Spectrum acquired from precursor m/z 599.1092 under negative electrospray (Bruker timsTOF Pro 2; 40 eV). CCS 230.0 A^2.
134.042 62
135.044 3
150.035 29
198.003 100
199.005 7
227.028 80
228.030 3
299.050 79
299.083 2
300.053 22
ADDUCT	[2M-H]-
FORMULA	C12H13FN2O4S
PRECURSOR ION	C24H25F2N4O8S2-
GROUPS	carboxylic acid, nitrile, sulfonamide, benzene ring, aryl fluoride
SMILES	Cc1cc(F)cc(C#N)c1S(=O)(=O)N(C)C(C)C(=O)O
